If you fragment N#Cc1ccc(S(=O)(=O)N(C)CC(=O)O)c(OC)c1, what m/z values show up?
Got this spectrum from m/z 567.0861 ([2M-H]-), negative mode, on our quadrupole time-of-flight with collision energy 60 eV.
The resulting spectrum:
{"mz_array": [102.0354,132.0450,181.9903,196.0066], "intensity_array": [100,26,3,10], "assignment": ["C7H4N-","C8H6NO-","C7H4NO3S-","C8H6NO3S-"]}
CCS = 213.5
